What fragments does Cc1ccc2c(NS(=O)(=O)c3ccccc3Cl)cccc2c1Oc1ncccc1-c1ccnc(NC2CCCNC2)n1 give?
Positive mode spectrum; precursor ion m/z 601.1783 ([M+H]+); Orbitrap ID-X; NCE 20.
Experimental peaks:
m/z 84.0806 intensiteit 100
m/z 601.1801 intensiteit 53
m/z 343.1447 intensiteit 7
m/z 518.1052 intensiteit 7
